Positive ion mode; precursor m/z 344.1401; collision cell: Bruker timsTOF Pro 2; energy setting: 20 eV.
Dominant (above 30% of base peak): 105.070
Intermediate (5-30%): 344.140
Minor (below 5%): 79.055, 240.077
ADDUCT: [M+H]+
FORMULA: C21H17N3O2
SMILES: Cc1ccc(Cn2cccc(NC(=O)c3cccc(C#N)c3)c2=O)cc1
